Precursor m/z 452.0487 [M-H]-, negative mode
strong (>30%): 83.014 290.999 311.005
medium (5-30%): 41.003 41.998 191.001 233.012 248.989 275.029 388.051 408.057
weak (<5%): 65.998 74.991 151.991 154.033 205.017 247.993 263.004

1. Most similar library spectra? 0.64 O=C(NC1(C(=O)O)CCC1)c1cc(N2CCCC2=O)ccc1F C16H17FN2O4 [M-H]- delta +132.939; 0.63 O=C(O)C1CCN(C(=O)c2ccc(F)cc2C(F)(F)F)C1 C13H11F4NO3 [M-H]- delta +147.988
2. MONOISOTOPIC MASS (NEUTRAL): 453.0561
3. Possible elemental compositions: C19H17ClFN3O5S (-0.4 ppm), C14H23Cl2F6NS2 (+1.5 ppm), C15H20Cl2F3NO7 (-2.0 ppm), C13H17F5N3O5PS (+2.9 ppm), C13H20N5O7PS2 (+4.0 ppm); 186 CHNOPSFCl formulas within 5 ppm
4. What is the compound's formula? C19H17ClFN3O5S
5. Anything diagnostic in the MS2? 41.998 = cyanate
6. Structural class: Carboxylic acids and derivatives / Amino acids, peptides, and analogues
7. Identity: Flucloxacillin
8. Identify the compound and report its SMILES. Cc1onc(-c2c(F)cccc2Cl)c1C(=O)NC1C(=O)N2C1SC(C)(C)C2C(=O)O
9. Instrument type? Orbitrap ID-X, MSn scans merged into one pseudo-MS2
10. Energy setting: merged NCE 15/20/40/60
